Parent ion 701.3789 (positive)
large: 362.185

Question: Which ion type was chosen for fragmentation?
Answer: [2M+Na]+
Question: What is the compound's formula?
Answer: C20H25N3O2
Question: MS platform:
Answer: Bruker timsTOF Pro 2
Question: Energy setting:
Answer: 20 eV
Question: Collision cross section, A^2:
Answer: 267.7
